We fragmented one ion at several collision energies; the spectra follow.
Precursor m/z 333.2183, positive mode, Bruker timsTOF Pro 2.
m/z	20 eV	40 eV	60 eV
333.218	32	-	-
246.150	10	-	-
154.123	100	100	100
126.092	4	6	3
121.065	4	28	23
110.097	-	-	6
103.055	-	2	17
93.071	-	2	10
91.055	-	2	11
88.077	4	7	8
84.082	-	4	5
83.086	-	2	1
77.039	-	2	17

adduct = [M+H]+
fragments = 154.123 C9H16NO+; 121.065 C8H9O+; 103.055 C8H7+; 93.071 C7H9+; 91.055 C7H7+; 77.039 C6H5+
formula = C19H28N2O3
smiles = CC(NC(=O)CC1(N2CCOCC2)CCCC1)c1cccc(O)c1
